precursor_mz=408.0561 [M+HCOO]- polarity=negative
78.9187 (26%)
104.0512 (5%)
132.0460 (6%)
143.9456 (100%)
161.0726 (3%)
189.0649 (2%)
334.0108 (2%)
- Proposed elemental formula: C16H18BrN3O2
- Best-matching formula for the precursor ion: C17H19BrN3O4-
- If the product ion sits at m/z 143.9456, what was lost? C13H16N2O4
- List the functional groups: amide, benzene ring, aryl bromide
- Enter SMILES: CCn1cc(Br)cc1C(=O)NCc1cccc(C(=O)NC)c1
- MS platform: Bruker timsTOF Pro 2
- Collision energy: 60 eV
- Collision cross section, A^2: 188.7
